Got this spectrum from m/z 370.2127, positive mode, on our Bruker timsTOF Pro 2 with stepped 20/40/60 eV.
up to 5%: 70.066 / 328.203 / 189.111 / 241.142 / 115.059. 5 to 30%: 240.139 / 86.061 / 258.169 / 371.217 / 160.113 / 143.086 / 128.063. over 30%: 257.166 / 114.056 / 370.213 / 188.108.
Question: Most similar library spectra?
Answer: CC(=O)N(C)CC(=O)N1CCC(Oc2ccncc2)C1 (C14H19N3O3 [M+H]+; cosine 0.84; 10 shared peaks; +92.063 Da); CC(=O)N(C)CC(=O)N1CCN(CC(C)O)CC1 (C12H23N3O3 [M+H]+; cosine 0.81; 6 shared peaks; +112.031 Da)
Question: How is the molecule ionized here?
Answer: [M+H]+
Question: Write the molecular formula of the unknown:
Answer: C21H27N3O3
Question: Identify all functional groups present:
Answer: amide; benzene ring; pyrrolidine
Question: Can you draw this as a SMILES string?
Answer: CC(=O)N(C)CC(=O)N1CCCC1c1nc(-c2ccccc2)c(C(C)C)o1
